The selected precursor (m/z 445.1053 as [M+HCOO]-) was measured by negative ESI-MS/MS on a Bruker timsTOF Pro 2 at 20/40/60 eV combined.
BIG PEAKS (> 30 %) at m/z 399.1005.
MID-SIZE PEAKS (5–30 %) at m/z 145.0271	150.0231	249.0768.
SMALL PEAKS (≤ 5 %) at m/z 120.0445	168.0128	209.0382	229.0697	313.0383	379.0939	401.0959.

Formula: C18H19F3N2O3S. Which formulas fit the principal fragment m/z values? 399.1005 C18H18F3N2O3S-, 379.0939 C18H17F2N2O3S-, 150.0231 C4H8NO3S-, 145.0271 C7H4F3-. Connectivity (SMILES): O=S(=O)(c1cccc(NCc2ccc(C(F)(F)F)cc2)c1)N1CCOCC1.
